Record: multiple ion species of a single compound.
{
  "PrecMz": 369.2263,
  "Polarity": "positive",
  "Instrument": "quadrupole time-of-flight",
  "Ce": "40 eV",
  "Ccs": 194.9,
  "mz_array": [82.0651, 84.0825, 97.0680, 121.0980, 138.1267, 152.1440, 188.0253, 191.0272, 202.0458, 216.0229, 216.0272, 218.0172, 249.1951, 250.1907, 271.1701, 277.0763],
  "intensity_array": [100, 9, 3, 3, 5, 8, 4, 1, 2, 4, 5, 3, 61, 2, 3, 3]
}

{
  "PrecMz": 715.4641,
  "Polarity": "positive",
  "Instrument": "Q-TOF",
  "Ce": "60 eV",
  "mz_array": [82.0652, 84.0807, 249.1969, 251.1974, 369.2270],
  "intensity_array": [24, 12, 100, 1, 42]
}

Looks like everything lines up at 346.2371 from 369.2263 as [M+Na]+, 346.2374 from 715.4641 as [2M+Na]+ neutral.
formula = C19H30N4O2
fragments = from the [2M+Na]+ precursor, 369.2270 C19H30N4NaO2+; 249.1969 C15H25N2O+; 84.0807 C5H10N+; 82.0652 C5H8N+
name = 1-(decahydroquinolin-1-yl)-2-[2-(5-ethyl-1,2,4-oxadiazol-3-yl)pyrrolidin-1-yl]ethan-1-one
smiles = N1(CC(=O)N2CCCC3CCCCC32)CCCC1c1noc(CC)n1
